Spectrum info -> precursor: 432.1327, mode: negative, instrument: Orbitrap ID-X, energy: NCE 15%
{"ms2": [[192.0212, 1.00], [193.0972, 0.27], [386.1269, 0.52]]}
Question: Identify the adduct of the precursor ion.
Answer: [M+HCOO]-
Question: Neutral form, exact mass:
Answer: 387.1350
Question: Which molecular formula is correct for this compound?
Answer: C20H22ClN3O3
Question: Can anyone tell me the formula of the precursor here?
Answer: C21H23ClN3O5-
Question: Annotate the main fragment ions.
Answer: 386.1269 C20H21ClN3O3-
Question: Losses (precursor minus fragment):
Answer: CH2O2 (formic acid from the adduct) to 386.1269
Question: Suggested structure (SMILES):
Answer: O=C(NC1CC(=O)N(c2ccc(Cl)cc2)C1)N(CCO)Cc1ccccc1
